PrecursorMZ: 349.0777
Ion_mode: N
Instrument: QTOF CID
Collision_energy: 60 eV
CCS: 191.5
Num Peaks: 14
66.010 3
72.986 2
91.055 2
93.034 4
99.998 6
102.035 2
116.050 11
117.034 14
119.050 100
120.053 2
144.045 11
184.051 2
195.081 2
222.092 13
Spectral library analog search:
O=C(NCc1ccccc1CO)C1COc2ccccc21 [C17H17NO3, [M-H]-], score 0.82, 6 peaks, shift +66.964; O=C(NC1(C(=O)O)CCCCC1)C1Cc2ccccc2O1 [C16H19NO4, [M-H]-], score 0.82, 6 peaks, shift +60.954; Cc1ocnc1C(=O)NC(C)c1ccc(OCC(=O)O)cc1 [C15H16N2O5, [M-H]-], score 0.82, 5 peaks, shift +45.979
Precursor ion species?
[M-H]-
Computed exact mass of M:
350.0837
Which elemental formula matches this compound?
C18H14N4O2S
Key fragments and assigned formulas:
222.092 C15H12NO-, 144.045 C9H6NO-, 119.050 C8H7O-, 117.034 C8H5O-, 116.050 C8H6N-, 99.998 C2H2N3S-
Functional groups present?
urea, benzene ring, furan
SMILES:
O=C(Nc1nncs1)NC(c1ccccc1)c1cc2ccccc2o1
